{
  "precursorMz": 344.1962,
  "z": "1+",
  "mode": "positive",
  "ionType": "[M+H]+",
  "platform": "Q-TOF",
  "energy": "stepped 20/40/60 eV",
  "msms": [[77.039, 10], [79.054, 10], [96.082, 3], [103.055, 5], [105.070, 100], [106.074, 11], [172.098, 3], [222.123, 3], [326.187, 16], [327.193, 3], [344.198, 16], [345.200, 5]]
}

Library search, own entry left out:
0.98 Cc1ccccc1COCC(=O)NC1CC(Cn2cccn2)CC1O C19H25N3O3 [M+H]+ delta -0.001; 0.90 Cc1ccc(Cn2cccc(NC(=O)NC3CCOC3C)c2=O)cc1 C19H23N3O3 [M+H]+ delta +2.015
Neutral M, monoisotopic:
343.1896
Candidate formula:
C19H25N3O3
Peak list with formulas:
326.187 C19H24N3O2+; 222.123 C11H16N3O2+; 172.098 C8H14NO3+; 105.070 C8H9+; 103.055 C8H7+; 96.082 C6H10N+; 79.054 C6H7+; 77.039 C6H5+
Neutral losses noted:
H2O (water) to 326.187
Which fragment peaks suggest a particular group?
77.039 = phenyl
Functional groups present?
amide, alcohol, benzene ring, pyrazole
Compound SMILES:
Cc1cccc(COCC(=O)NC2CC(Cn3cccn3)CC2O)c1
Record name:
rac-N-[(1R,2R)-2-hydroxy-4-[(1H-pyrazol-1-yl)methyl]cyclopentyl]-2-[(3-methylphenyl)methoxy]acetamide
